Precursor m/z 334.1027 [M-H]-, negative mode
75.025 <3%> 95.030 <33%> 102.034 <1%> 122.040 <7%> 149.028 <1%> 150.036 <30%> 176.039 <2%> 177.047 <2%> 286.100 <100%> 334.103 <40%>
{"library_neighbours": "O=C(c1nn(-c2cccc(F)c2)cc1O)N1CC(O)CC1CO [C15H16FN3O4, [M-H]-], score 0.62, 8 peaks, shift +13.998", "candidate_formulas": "C16H18FN3O2S (-1.2 ppm), C12H21ClF3NO4 (-3.4 ppm), C16H15F2N3O3 (+5.5 ppm); 68 CHNOPSFCl formulas within 10 ppm", "formula": "C16H18FN3O2S", "precursor_ion": "C16H17FN3O2S-", "neutral_losses": "CH4S (methanethiol) to 286.100", "smiles": "CSCC1CCCN1C(=O)c1nn(-c2cccc(F)c2)cc1O", "name": "1-(3-fluorophenyl)-3-{2-[(methylsulfanyl)methyl]pyrrolidine-1-carbonyl}-1H-pyrazol-4-ol", "instrument": "Bruker timsTOF Pro 2", "collision_energy": "20/40/60 eV combined", "ccs": "180.5"}
